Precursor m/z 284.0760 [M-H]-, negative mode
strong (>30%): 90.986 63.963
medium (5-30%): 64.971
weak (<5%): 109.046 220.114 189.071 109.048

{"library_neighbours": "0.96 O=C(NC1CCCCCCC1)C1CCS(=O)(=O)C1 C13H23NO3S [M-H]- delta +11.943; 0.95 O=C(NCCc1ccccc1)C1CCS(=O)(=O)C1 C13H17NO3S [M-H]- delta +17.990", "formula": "C13H16FNO3S", "smiles": "Cc1cc(CNC(=O)C2CCS(=O)(=O)C2)ccc1F", "instrument": "Bruker timsTOF Pro 2", "collision_energy": "40 eV", "ccs": "167.6"}
